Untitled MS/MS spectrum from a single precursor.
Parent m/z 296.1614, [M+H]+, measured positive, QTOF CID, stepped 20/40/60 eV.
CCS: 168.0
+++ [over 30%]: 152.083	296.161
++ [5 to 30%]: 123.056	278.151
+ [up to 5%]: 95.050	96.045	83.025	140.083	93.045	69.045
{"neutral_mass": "295.1532", "precursor_ion": "C14H22N3O4+", "neutral_losses": "H2O (water) to 278.151", "formula": "C14H21N3O4", "smiles": "COc1cc(C)nc(NCC(C(=O)O)C2CCOCC2)n1"}
